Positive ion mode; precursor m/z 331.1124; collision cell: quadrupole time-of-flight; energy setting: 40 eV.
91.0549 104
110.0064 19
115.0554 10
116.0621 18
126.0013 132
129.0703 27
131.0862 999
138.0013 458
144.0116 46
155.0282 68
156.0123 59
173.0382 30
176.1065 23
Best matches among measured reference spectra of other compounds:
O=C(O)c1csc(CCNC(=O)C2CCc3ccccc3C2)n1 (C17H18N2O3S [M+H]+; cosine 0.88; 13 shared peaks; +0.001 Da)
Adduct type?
[M+H]+
Provide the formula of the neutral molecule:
C17H18N2O3S
Interpreted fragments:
155.0282 C6H7N2OS+, 138.0013 C6H4NOS+, 131.0862 C10H11+, 126.0013 C5H4NOS+, 91.0549 C7H7+
Molecular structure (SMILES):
O=C(O)c1csc(CCNC(=O)C2CCCc3ccccc32)n1
What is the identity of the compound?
2-{2-[(1,2,3,4-tetrahydronaphthalen-1-yl)formamido]ethyl}-1,3-thiazole-4-carboxylic acid
